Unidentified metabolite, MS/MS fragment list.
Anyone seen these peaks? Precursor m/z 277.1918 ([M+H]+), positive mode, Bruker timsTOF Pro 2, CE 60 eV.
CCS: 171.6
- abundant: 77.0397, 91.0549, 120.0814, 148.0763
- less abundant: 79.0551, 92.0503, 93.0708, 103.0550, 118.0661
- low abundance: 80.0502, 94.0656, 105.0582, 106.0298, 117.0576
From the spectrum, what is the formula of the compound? C16H24N2O2. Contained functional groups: amide. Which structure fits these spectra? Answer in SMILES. CC(C)OC1CC(NC(=O)c2cc3c([nH]2)CCCC3)C1. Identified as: N-[(1s,3s)-3-(propan-2-yloxy)cyclobutyl]-4,5,6,7-tetrahydro-1H-indole-2-carboxamide.
